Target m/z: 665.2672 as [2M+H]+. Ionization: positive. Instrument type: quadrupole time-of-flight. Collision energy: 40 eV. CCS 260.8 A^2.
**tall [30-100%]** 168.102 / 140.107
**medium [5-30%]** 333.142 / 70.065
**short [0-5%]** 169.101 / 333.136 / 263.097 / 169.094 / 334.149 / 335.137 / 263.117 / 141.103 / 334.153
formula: C16H20N4O2S
fragments: 140.107 C8H14NO+; 70.065 C4H8N+
diagnostic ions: 70.065 = pyrrolinium (proline/pyrrolidine immonium)
groups: amide, pyrrolidine, thiophene, pyrazole
smiles: CCCC(=O)N1CCCC1C(=O)Nc1cc(-c2cccs2)n[nH]1
